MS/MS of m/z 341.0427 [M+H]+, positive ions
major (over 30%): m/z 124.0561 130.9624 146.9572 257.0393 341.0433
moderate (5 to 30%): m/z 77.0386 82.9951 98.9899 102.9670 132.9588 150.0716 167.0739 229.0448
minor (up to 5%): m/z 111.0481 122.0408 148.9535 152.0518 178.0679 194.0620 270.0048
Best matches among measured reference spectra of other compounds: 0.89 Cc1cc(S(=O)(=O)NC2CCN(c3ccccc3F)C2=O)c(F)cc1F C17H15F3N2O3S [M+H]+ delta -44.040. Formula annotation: C14H13FN2O3S2. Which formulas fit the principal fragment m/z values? 257.0393 C10H10FN2O3S+; 146.9572 C4H3O2S2+; 130.9624 C4H3OS2+; 124.0561 C7H7FN+; 77.0386 C6H5+. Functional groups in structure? lactam; sulfonamide; benzene ring; thiophene; aryl fluoride. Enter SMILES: c1(F)ccccc1N1CCC(NS(=O)(=O)c2cccs2)C1=O. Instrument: Bruker timsTOF Pro 2. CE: stepped 20/40/60 eV. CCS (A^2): 171.1.
